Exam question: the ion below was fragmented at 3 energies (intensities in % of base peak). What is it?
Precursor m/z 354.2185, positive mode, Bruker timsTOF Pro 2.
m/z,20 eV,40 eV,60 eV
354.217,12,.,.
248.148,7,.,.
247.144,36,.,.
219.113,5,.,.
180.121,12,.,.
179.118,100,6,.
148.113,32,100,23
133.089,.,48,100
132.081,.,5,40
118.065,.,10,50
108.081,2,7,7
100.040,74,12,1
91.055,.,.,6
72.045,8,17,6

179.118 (C10H15N2O+) rules the low-energy spectrum, and 133.089 (C9H11N+) rules the high-energy one.
Ionized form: [M+H]+
What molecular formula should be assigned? C21H27N3O2
Structure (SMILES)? O=C(CNc1ccccc1C(C)C)N(C)CC(=O)Nc1ccc(C)cc1
